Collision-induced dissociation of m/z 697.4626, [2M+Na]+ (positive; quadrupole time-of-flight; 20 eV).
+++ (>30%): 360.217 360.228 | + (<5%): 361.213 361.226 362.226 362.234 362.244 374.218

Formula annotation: C18H31N3O3
